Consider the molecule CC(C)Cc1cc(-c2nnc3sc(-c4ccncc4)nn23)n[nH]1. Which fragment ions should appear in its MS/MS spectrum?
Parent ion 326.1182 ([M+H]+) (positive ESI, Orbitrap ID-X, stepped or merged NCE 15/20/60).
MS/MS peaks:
326.1181 100
283.0647 2
150.1025 42
122.0057 24
107.0476 7
106.0397 2
105.0445 2
94.0397 3
57.0696 5
